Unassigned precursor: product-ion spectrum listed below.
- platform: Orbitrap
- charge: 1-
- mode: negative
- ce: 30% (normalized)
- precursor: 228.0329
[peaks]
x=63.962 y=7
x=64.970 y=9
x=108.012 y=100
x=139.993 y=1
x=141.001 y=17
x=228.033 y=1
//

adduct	[M-H]-
formula	C9H11NO4S
smiles	CN(C)S(=O)(=O)c1cccc(C(=O)O)c1
